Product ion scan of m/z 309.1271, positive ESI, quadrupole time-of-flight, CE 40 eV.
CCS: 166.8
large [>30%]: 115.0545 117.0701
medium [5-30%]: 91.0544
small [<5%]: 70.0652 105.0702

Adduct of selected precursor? [M+H]+. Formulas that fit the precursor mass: C15H20N2O3S (+1.2 ppm), C15H23ClF2S (+6.9 ppm), C13H17FN6S (-6.9 ppm); 43 CHNOPSFCl formulas within 10 ppm. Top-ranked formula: C15H20N2O3S. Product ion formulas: 117.0701 C9H9+, 115.0545 C9H7+, 91.0544 C7H7+. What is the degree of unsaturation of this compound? 7. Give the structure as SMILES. C1C(NC(C)=O)CCN1S(=O)(=O)C1CC1c1ccccc1.
